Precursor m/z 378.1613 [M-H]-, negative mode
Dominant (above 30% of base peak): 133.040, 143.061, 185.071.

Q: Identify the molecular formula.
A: C22H22FN3O2
Q: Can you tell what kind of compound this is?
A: Organooxygen compounds / Carbonyl compounds
Q: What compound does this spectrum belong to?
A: droperidol
Q: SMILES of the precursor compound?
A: O=C(CCCN1CC=C(n2c(=O)[nH]c3ccccc32)CC1)c1ccc(F)cc1
Q: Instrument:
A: Orbitrap ID-X
Q: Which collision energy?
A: NCE 45
